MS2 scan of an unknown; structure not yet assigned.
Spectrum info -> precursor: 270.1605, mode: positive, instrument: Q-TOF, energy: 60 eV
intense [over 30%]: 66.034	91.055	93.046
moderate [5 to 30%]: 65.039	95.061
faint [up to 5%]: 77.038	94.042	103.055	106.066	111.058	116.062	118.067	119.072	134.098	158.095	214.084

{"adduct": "[M+H]+", "formula": "C16H19N3O", "smiles": "Cc1cnc(C(=O)N(c2ccccc2C)C(C)C)cn1"}
